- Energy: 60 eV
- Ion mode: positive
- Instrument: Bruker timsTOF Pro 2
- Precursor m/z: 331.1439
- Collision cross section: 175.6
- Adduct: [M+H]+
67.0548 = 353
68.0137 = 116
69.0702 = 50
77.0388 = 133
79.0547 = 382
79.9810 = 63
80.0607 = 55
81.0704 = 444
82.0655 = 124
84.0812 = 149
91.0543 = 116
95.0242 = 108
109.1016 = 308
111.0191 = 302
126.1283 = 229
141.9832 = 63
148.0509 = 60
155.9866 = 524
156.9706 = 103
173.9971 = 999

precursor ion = C13H23N4O4S+
formula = C13H22N4O4S
rdbe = 5
smiles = CCC1(CC)C(NC(=O)c2c[nH]nc2S(N)(=O)=O)CC1OC
